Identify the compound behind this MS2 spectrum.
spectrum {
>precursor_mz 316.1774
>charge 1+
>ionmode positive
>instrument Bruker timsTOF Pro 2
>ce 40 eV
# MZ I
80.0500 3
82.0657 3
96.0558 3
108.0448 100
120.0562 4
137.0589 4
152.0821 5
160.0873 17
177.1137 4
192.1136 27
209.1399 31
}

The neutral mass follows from [M+H]+ as 316.1774 - 1.0073 = 315.1701 Da.
Accurate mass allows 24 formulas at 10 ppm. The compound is C16H21N5O2 (+1.9 ppm, 9 rings plus double bonds).
MS2 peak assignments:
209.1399 C10H17N4O+, loss of C6H5NO
192.1136 C10H14N3O+, loss of C6H8N2O
177.1137 C9H13N4+, loss of C7H9NO2
160.0873 C9H10N3+, loss of C7H12N2O2
152.0821 C7H10N3O+, loss of C9H12N2O
120.0562 C6H6N3+, loss of C10H16N2O2
108.0448 C6H6NO+, loss of C10H16N4O
96.0558 C4H6N3+, loss of C12H16N2O2
80.0500 C5H6N+, loss of C11H16N4O2
Pieces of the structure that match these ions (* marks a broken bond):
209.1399 *NCC1CC(OC)CN1c1ccncn1
192.1136 *CC1CC(OC)CN1c1ccncn1
177.1137 *NCC1CC(*)CN1c1ccncn1
160.0873 *CC1CC(*)CN1c1ccncn1
The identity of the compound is COC1CC(CNC(=O)c2cc[nH]c2C)N(c2ccncn2)C1, formula C16H21N5O2.
